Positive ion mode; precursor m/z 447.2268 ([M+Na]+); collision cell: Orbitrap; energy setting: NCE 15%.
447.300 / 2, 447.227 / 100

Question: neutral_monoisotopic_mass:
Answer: 424.2375
Question: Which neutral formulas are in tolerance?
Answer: C26H28N6 (+0.1 ppm), C18H32N8O2S (+1.6 ppm), C20H38F2N2OS2 (-4.2 ppm), C13H32F4N8OS (+4.7 ppm); 39 CHNOPSFCl formulas within 5 ppm
Question: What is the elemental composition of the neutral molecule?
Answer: C26H28N6
